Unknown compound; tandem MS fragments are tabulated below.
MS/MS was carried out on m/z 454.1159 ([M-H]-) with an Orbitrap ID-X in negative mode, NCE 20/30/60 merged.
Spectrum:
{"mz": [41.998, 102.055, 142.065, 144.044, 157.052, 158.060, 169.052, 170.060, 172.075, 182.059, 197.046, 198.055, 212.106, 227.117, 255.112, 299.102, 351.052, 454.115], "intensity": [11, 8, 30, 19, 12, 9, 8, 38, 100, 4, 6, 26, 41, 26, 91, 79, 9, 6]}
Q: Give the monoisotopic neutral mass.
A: 455.1248
Q: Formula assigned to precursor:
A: C23H21ClN3O5-
Q: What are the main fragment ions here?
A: 299.102 C16H15N2O4-, 172.075 C11H10NO-, 142.065 C10H8N-
Q: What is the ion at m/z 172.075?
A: C11H10NO-
Q: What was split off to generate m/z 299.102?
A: C7H6ClNO
Q: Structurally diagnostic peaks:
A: 41.998 = cyanate
Q: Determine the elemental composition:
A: C23H22ClN3O5
Q: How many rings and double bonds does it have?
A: 14
Q: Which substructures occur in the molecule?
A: carboxylic acid; amide; benzene ring; pyridine; aryl chloride
Q: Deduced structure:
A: CCC(NC(=O)C(Cc1cc(=O)[nH]c2ccccc12)NC(=O)c1ccc(Cl)cc1)C(=O)O
